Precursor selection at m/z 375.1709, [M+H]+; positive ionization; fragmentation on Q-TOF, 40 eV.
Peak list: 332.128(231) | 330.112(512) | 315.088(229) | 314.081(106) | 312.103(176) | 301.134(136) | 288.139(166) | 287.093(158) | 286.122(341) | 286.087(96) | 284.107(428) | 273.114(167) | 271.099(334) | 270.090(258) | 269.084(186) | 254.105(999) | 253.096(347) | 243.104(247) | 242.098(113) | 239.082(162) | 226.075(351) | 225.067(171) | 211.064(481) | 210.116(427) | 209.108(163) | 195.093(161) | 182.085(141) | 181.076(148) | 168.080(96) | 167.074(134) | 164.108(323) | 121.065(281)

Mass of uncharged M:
374.1630
Best-matching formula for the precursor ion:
C23H23N2O3+
Can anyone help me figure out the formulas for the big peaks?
330.112 C21H16NO3+; 286.122 C20H16NO+; 284.107 C20H14NO+; 254.105 C15H14N2O2+; 253.096 C15H13N2O2+; 226.075 C13H10N2O2+; 211.064 C13H9NO2+; 210.116 C14H14N2+
Calculated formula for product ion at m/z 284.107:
C20H14NO+
Neutral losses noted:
C2H7N (dimethylamine or ethylamine) to 330.112
Which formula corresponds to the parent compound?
C23H22N2O3
How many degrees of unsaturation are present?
14
Contained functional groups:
carboxylic acid, methoxy, tertiary amine, benzene ring, pyridine
Proposed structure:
c1(C=C2CN(CC)Cc3c2nc2ccccc2c3C(=O)O)cccc(OC)c1
